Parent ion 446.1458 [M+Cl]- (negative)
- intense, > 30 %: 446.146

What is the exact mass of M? 411.1770. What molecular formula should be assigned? C20H24F3N3O3. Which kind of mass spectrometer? Orbitrap ID-X. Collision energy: NCE 15.
